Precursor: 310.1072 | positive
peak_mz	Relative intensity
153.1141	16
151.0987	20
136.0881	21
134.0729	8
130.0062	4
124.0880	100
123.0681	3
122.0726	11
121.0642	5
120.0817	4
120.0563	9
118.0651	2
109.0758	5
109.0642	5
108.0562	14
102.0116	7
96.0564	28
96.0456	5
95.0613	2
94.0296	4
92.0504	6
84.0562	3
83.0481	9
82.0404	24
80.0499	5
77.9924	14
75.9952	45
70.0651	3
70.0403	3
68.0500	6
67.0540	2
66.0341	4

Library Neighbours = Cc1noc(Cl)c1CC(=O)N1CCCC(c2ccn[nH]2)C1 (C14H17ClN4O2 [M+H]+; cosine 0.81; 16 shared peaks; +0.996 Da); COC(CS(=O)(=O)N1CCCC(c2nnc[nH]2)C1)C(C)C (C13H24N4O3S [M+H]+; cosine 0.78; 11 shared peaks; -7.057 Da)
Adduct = [M+H]+
Formula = C13H16ClN5O2
Rdbe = 8
Smiles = C(C(=O)N1CCCC(c2nnc[nH]2)C1)c1c(C)noc1Cl
Instrument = Bruker timsTOF Pro 2
Collision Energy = 60 eV
Ccs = 165.0
